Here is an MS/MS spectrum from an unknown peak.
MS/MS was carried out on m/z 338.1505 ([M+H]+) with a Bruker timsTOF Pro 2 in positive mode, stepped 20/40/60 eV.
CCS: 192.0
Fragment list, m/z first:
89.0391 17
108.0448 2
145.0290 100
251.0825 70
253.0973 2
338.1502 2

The [M+H]+ assignment implies a neutral mass of 338.1505 - 1.0073 = 337.1432 Da.
Even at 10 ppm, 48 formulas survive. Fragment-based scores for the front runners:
C12H19N9OS -0.3 ppm, 100%
C19H19N3O3 +1.7 ppm, 100%
C9H17F2N9O3 +2.9 ppm, 100%
C17H24NO4P -3.2 ppm, 100%
Parsimony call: C19H19N3O3 (+1.7 ppm, RDBE 12) beats C12H19N9OS, which covers the fragments equally but needs more heteroatom kinds.
Interpretation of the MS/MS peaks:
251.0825 C15H11N2O2+, loss of morpholine (C4H9NO)
145.0290 C9H5O2+, loss of C10H15N3O
89.0391 C7H5+, loss of C12H15N3O3
Substructure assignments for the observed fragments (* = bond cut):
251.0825 *Cc1ccc(NC(=O)c2cc3ccccc3o2)nc1
145.0290 *C(=O)c1cc2ccccc2o1
The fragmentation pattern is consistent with n1cc(CN2CCOCC2)ccc1NC(=O)c1cc2ccccc2o1, formula C19H19N3O3.
